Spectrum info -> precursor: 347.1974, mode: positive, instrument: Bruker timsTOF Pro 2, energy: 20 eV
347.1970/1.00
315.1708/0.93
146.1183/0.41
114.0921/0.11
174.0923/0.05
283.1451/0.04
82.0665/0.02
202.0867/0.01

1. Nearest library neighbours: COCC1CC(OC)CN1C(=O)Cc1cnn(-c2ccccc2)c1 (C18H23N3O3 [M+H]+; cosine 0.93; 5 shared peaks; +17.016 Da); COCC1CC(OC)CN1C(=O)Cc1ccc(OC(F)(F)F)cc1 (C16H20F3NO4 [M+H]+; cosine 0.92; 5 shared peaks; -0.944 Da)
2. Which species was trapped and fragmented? [M+H-H2O]+
3. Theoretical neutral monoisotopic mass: 364.1998
4. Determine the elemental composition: C19H28N2O5
5. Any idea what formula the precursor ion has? C19H27N2O4+
6. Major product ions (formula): 315.1708 C18H23N2O3+, 146.1183 C7H16NO2+, 114.0921 C6H12NO+
7. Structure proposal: COc1cc(C(=O)N2CCN(C(=O)OC(C)(C)C)CC2)cc(OC)c1C
